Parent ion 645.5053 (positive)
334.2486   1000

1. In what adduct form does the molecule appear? [2M+Na]+
2. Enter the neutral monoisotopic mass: 311.2573
3. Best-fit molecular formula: C17H33N3O2
4. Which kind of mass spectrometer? Bruker timsTOF Pro 2
5. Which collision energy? 20 eV
6. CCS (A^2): 262.8
